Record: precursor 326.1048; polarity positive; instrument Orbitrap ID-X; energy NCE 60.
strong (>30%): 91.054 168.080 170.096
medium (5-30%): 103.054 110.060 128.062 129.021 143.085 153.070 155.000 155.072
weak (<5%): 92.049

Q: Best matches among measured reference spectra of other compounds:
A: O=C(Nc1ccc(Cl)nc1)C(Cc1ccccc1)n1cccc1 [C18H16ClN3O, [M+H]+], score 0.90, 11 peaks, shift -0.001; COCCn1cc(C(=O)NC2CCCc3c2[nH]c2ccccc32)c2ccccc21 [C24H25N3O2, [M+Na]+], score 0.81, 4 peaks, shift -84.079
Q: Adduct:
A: [M+H]+
Q: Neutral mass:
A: 325.0982
Q: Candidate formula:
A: C18H16ClN3O
Q: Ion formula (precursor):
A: C18H17ClN3O+
Q: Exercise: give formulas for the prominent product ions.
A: 170.096 C12H12N+; 168.080 C12H10N+; 155.000 C6H4ClN2O+; 153.070 C12H9+; 129.021 C5H6ClN2+; 110.060 C6H8NO+; 103.054 C8H7+; 91.054 C7H7+
Q: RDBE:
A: 12
Q: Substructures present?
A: amide, benzene ring, pyridine, aryl chloride
Q: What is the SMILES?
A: c1cccc(CC(C(=O)Nc2ccc(Cl)cn2)n2cccc2)c1
